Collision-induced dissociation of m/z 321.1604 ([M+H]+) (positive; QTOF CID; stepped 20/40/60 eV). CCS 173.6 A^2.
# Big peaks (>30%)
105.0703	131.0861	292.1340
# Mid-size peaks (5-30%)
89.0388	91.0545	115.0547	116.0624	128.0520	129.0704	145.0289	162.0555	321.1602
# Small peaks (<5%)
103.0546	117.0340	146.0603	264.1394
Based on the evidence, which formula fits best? C20H20N2O2
Best-matching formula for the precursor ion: C20H21N2O2+
Identify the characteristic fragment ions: 91.0545 = benzyl/tropylium
Structure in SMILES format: c12ccccc1C(=O)NCC2C(=O)N1CCCc2ccccc2C1
